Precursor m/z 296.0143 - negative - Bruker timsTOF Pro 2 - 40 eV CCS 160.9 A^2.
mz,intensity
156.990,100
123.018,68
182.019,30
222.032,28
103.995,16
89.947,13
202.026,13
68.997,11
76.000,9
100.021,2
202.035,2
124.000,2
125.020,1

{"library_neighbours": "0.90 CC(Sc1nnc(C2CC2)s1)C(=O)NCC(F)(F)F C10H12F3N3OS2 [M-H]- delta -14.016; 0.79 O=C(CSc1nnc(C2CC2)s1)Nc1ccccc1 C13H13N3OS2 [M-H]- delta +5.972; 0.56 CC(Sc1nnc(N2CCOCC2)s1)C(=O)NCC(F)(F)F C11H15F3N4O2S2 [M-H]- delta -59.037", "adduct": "[M-H]-", "formula": "C9H10F3N3OS2", "fragments": "156.990 C5H5N2S2-; 103.995 C3F2NO-; 76.000 C2F2N-; 68.997 CF3-", "groups": "amide, thioether, trifluoromethyl", "smiles": "N(CC(F)(F)F)C(=O)CSc1nnc(C2CC2)s1"}
